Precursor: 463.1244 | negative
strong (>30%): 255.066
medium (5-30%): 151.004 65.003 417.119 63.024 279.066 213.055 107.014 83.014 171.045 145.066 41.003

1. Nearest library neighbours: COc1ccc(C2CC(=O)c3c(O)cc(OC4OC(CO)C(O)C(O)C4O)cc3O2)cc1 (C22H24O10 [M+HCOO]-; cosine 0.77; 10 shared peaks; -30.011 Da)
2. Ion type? [M+HCOO]-
3. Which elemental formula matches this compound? C21H22O9
4. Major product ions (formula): 417.119 C21H21O9-; 255.066 C15H11O4-; 151.004 C7H3O4-; 65.003 C4HO-; 63.024 C5H3-
5. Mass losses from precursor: CH2O2 (formic acid from the adduct) to 417.119
6. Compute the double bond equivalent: 11
7. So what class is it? Flavonoids
8. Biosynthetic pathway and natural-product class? Shikimates and Phenylpropanoids / Flavonoids
9. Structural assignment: O=C1CC(c2ccccc2)Oc2cc(OC3OC(CO)C(O)C(O)C3O)cc(O)c21
10. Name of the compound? Pinocembrin-7-O-D-glucoside
11. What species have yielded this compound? Viscum articulatum, Viscum coloratum
12. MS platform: Orbitrap ID-X, MSn scans merged into one pseudo-MS2
13. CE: stepped or merged NCE 15/20/40/60
